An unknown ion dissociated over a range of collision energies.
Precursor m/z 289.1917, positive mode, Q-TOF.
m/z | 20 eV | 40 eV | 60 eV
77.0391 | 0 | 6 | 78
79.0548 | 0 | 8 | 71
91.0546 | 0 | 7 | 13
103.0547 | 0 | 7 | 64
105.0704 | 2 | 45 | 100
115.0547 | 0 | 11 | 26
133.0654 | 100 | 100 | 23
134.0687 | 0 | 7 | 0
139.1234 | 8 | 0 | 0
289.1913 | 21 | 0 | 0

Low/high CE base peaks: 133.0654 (C9H9O+) / 105.0704 (C8H9+).
- Adduct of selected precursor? [M+H]+
- Chemical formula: C17H24N2O2
- Best-matching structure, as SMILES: CCc1ccccc1C(=O)N1CCCC(CC(N)=O)CC1
